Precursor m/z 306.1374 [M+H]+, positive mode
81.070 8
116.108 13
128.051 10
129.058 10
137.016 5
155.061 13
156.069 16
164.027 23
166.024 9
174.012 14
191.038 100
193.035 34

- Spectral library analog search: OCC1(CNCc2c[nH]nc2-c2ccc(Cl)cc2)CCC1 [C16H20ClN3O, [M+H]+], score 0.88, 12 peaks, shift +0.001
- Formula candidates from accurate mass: C16H20ClN3O (+2.1 ppm), C14H19N5OS (-3.0 ppm), C11H20ClF4N3 (+6.3 ppm), C9H17ClFN9 (+7.1 ppm), C9H14F3N9 (-7.5 ppm); 30 CHNOPSFCl formulas within 10 ppm
- Assigned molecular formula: C16H20ClN3O
- Output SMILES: OC1CCC(NCc2c[nH]nc2-c2ccc(Cl)cc2)CC1
- MS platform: Bruker timsTOF Pro 2
- CE: 20/40/60 eV combined
- Collision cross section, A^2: 171.8
